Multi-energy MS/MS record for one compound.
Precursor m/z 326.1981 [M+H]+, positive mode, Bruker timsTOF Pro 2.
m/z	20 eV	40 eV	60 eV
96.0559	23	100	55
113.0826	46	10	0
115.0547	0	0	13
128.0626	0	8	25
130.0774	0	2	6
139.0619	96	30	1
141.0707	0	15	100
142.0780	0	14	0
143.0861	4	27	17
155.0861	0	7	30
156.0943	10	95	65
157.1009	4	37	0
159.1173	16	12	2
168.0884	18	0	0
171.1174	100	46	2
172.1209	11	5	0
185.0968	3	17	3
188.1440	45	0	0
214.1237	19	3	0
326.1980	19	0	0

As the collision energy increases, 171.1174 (C13H15+) gives way to 141.0707 (C11H9+) as the dominant ion.
1. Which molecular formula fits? C18H23N5O
2. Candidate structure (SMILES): Cc1cc(C)cc(C2=CCN(C(=O)NCc3ncn(C)n3)CC2)c1
